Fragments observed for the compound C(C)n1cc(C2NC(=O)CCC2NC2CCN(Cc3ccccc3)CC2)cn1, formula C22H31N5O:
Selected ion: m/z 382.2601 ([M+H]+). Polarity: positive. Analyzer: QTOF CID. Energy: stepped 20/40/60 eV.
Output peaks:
91.055[100] [C7H7+]
146.097[5] [C10H12N+]
172.113[32] [C12H14N+]
174.128[45] [C12H16N+]
365.234[7] [C22H29N4O+]
382.261[49] [C22H32N5O+]
CCS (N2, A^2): 195.1
